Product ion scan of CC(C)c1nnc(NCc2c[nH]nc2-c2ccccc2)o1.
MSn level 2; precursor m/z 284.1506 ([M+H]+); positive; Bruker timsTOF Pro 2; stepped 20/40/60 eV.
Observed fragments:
**MAJOR (>30%)** 130.0657 157.0767
**MODERATE (5-30%)** 77.0386 103.0547 117.0572 128.0825 140.0499
**MINOR (<5%)** 104.0538 111.0560 116.0499 128.0497 142.0530 156.0681
Collision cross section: 165.2
